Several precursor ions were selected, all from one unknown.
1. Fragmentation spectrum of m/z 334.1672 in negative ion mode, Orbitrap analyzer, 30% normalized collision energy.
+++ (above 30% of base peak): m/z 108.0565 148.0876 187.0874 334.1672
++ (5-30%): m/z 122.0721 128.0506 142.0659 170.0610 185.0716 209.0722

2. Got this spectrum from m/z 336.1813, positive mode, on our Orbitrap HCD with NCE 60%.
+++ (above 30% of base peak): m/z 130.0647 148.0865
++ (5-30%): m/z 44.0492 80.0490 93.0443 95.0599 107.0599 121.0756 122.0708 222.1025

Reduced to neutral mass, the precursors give 335.1745 from 334.1672 as [M-H]-; 335.1740 from 336.1813 as [M+H]+.
1. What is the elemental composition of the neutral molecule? C19H21N5O
2. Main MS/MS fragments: from the [M+H]+ precursor, 222.1025 C14H12N3+; 148.0865 C8H10N3+; 130.0647 C9H8N+; 121.0756 C7H9N2+; 44.0492 C2H6N+
3. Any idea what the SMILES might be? Cc1ccc(N2CC(N(C)C(=O)Cc3c[nH]c4ccccc34)C2)nn1
